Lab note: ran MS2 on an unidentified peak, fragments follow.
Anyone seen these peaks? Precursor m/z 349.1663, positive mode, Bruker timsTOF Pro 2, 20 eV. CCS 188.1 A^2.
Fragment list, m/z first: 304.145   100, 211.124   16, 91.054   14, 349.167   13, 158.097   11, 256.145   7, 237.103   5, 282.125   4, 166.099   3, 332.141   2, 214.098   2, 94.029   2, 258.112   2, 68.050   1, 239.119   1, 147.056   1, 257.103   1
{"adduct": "[M+H]+", "formula": "C20H20N4O2", "groups": "amide; aniline nitrogen; benzene ring", "smiles": "NC(=O)CN(Cc1ccccc1)c1cccc(NC(=O)c2ccc[nH]2)c1"}
